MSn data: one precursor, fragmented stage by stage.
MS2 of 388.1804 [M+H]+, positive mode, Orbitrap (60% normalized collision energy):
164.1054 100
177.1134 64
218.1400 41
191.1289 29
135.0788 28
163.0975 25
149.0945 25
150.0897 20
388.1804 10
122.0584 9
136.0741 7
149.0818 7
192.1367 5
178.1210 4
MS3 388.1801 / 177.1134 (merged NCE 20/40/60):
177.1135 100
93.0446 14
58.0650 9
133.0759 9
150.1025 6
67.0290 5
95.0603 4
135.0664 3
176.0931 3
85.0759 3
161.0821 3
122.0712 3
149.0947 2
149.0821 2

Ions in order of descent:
C19H26N5O2S+, minus C10H13NO2S gives C9H13N4+
Q: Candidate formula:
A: C19H25N5O2S
Q: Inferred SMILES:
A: N1=C2C=C(N3CCN(S(=O)(=O)c4ccc(C)c(C)c4)CC3)N=CN2CC1C
Q: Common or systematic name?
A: 1-(3,4-DIMETHYLBENZENESULFONYL)-4-{2-METHYL-2H,3H-IMIDAZO[1,2-C]PYRIMIDIN-7-YL}PIPERAZINE
